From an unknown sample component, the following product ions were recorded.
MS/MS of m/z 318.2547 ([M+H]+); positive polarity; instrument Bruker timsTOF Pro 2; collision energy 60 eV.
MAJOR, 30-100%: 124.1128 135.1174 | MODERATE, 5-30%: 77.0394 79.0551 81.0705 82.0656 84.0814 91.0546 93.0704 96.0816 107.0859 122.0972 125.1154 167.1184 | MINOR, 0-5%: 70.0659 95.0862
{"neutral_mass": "317.2467", "precursor_ion": "C19H32N3O+", "fragments": "167.1184 C9H15N2O+; 135.1174 C10H15+; 124.1128 C8H14N+; 96.0816 C6H10N+; 93.0704 C7H9+", "diagnostic_ions": "84.0814 = tetrahydropyridinium (piperidine type)", "formula": "C19H31N3O", "rdbe": "6", "groups": "tertiary amine, urea, piperidine", "smiles": "O=C(NC1CCN(C2CC2)CC1)NC1C2CC3CC(C2)CC1C3"}
